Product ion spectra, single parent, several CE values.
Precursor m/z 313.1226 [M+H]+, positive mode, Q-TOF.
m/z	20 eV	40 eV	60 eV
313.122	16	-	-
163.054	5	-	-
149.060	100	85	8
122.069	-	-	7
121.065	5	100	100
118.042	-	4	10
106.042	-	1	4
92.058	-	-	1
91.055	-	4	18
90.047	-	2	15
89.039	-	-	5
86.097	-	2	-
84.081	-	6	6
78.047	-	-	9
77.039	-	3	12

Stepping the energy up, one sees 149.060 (C9H9O2+) lose its lead to 121.065 (C8H9O+).
What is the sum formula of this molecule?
C14H20N2O4S
Write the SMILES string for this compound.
COC(=O)c1ccc(CNS(=O)(=O)N2CCCCC2)cc1
